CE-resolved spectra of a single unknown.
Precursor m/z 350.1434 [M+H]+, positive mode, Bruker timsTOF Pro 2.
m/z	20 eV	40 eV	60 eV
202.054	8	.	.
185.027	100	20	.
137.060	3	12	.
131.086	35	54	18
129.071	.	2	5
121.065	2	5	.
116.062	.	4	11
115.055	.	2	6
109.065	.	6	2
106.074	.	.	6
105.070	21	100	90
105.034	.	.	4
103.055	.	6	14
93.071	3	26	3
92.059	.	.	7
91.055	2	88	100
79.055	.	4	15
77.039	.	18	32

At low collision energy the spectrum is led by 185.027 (C8H9O3S+); at high energy, 91.055 (C7H7+) takes over.
1. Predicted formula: C18H23NO4S
2. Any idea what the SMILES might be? COc1ccc(C)cc1S(=O)(=O)NC(CO)Cc1ccccc1C
